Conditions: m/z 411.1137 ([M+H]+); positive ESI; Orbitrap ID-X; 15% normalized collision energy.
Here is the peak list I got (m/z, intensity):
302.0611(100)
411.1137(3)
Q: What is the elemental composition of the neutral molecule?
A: C19H23ClN2O4S
Q: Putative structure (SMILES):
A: COc1ccc(Cl)cc1S(=O)(=O)N1CCC(COc2ccncc2C)CC1
